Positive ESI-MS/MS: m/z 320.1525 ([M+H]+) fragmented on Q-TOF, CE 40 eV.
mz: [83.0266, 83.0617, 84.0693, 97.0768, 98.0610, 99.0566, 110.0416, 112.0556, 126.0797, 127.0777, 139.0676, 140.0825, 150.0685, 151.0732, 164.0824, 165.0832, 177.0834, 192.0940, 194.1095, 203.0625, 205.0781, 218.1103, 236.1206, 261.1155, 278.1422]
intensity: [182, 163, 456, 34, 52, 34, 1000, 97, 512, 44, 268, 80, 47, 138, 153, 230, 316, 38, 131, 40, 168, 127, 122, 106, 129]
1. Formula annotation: C15H18FN5O2
2. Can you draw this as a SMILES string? CC(=O)NC1(c2nc(C)no2)CCN(Cc2ccc(F)cn2)C1
3. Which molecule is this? N-{1-[(5-fluoropyridin-2-yl)methyl]-3-(3-methyl-1,2,4-oxadiazol-5-yl)pyrrolidin-3-yl}acetamide
